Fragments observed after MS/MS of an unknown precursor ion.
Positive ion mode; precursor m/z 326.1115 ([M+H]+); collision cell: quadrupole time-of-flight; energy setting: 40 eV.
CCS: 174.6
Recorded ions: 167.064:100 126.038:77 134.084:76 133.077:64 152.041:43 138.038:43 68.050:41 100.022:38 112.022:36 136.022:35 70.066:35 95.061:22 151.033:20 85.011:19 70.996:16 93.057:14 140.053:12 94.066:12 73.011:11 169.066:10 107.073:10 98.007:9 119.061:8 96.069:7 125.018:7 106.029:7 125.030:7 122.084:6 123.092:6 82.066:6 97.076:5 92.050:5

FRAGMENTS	167.064 C8H11N2S+, 152.041 C7H8N2S+, 138.038 C7H8NS+, 100.022 C4H6NS+, 68.050 C4H6N+
FORMULA	C13H19N5OS2
GROUPS	phenol; aniline nitrogen; thioether; thiazole
SMILES	CCCn1c(O)nnc1SCc1csc(N(C)C2CC2)n1
